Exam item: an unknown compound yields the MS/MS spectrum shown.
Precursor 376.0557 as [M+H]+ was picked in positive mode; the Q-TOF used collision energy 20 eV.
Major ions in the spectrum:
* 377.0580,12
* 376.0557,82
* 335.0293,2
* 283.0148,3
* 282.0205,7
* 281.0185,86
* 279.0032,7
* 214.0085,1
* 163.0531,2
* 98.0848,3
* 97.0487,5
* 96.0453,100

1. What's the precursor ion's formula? C14H19ClN3O3S2+
2. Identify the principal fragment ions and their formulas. 281.0185 C9H14ClN2O2S2+, 279.0032 C9H12ClN2O2S2+, 96.0453 C5H6NO+
3. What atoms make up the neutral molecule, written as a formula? C14H18ClN3O3S2
4. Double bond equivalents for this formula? 7
5. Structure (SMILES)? Cc1ncc(CN2CCCN(S(=O)(=O)c3ccc(Cl)s3)CC2)o1
